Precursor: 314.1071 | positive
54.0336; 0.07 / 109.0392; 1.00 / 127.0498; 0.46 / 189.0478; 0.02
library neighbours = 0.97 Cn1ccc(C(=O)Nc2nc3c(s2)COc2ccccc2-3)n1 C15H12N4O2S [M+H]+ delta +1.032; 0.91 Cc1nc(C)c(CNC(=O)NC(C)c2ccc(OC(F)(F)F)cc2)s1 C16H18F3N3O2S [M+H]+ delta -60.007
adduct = [M+H]+
neutral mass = 313.0997
formula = C15H15N5OS
fragments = 109.0392 C5H5N2O+
smiles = Cc1csc(Nc2ccc(NC(=O)c3ccn(C)n3)cc2)n1
instrument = Orbitrap ID-X
collision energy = 60% (normalized)
